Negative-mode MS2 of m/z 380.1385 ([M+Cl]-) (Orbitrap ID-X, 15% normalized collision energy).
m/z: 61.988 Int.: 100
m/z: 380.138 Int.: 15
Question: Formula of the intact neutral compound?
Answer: C18H23N3O4
Question: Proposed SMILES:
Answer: CC(=O)NCC1CN(C(=O)c2ccc3c(c2)CCC(=O)N3C)CCO1
